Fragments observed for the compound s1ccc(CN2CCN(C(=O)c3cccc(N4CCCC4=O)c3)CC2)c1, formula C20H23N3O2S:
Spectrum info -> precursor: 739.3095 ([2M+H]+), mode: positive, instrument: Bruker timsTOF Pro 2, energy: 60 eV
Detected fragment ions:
87.0917|2 C4H11N2+; 97.0113|100 C5H5S+; 188.0712|84 C11H10NO2+; 284.0746|26; 370.1587|39 C20H24N3O2S+
